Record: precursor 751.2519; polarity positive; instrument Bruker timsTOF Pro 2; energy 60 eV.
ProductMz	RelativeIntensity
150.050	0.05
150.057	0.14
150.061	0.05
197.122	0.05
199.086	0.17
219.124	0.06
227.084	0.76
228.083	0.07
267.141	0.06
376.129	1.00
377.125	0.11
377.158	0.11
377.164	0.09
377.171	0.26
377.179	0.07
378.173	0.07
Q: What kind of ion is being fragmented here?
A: [2M+H]+
Q: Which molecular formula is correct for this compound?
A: C21H17N3O4
Q: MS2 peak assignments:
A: 376.129 C21H18N3O4+, 199.086 C12H11N2O+, 150.057 C8H8NO2+
Q: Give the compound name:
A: 1-(1,3-dioxaindan-5-yl)-N-(isoquinolin-5-yl)-5-oxopyrrolidine-3-carboxamide
Q: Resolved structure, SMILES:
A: O=C(Nc1cccc2cnccc12)C1CC(=O)N(c2ccc3c(c2)OCO3)C1
